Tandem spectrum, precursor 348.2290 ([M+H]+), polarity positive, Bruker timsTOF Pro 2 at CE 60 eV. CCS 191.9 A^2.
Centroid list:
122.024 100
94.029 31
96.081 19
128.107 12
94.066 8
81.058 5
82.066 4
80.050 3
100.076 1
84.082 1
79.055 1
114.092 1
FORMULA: C19H29N3O3
NAME: 6-(cyclopentyloxy)-N-{[(2S,4S)-4-methoxy-1-methylpyrrolidin-2-yl]methyl}-N-methylpyridine-3-carboxamide
SMILES: C1C(OC)CN(C)C1CN(C)C(=O)c1ccc(OC2CCCC2)nc1
